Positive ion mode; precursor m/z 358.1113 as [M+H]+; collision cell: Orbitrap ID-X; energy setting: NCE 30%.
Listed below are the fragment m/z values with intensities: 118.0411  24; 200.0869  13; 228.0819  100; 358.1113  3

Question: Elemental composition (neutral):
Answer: C19H17ClFN3O
Question: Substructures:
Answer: amide, benzene ring, pyrazole, aryl fluoride, aryl chloride
Question: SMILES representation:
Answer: Cc1nn(Cc2ccc(C(=O)Nc3ccccc3F)cc2)c(C)c1Cl
